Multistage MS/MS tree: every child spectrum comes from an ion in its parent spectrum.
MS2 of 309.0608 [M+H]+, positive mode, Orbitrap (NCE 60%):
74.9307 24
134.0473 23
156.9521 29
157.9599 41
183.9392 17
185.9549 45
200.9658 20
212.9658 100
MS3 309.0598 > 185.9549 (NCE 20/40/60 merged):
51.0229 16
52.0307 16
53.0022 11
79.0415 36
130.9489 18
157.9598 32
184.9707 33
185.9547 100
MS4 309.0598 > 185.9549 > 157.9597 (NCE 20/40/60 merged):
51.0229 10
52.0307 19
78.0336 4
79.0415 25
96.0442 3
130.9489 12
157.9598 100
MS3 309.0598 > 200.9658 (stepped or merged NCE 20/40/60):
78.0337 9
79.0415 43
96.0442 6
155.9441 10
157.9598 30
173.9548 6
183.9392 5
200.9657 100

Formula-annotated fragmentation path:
C14H18BrN2O+ -(C8H13N)-> C6H5BrNO+ -(CO)-> C5H5BrN+
C14H18BrN2O+ -(C8H12)-> C6H6BrN2O+
Formula: C14H17BrN2O
Smiles: C1CCC=C(CCNC(=O)c2cncc(Br)c2)C1
